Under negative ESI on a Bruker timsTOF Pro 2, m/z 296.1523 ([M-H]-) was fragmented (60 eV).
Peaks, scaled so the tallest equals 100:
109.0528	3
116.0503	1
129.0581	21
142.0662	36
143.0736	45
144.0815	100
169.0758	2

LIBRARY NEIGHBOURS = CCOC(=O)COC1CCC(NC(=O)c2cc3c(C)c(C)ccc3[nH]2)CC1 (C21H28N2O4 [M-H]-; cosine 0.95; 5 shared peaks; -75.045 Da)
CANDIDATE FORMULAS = C13H20FN5O2 (-1.8 ppm), C16H19N5O (+2.1 ppm), C8H23N7O3S (+4.3 ppm), C12H27NO5S (-4.8 ppm), C11H25FN3O3P (-7.3 ppm); 19 CHNOPSFCl formulas within 10 ppm
FORMULA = C16H19N5O
FRAGMENTS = 144.0815 C10H10N-; 143.0736 C10H9N-; 142.0662 C10H8N-; 129.0581 C9H7N-
SMILES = Cc1ccc2[nH]c(C(=O)NCc3nnc(C)n3C)cc2c1C
